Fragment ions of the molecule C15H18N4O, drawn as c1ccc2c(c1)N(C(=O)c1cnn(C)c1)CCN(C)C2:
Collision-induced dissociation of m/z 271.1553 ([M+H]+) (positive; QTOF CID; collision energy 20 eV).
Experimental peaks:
mz,intensity
95.060,3
109.040,100
132.081,17
138.103,5
140.082,8
161.108,4
166.098,5
189.101,2
214.098,5
214.134,3
242.129,2
271.156,29
CCS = 161.0
